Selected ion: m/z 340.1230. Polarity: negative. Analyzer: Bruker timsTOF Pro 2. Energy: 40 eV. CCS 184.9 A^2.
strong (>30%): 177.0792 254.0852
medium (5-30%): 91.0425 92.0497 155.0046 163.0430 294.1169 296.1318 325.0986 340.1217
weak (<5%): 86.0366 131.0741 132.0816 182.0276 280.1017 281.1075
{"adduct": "[M-H]-", "formula": "C16H23NO5S", "groups": "carboxylic acid, aniline nitrogen, sulfonamide, benzene ring", "smiles": "O=C(O)C(C)(C)c1ccc(NS(=O)(=O)CC2CCCCO2)cc1"}
